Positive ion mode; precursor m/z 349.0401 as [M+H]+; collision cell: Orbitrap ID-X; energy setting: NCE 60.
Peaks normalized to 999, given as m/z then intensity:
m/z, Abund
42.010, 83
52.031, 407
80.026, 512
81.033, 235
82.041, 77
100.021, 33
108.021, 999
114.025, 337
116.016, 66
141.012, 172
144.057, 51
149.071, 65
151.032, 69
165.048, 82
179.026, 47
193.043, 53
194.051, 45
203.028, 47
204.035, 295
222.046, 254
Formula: C16H13ClN2O3S
Smiles: Cc1cnc(NC(=O)c2ccc(COc3ccccc3Cl)o2)s1
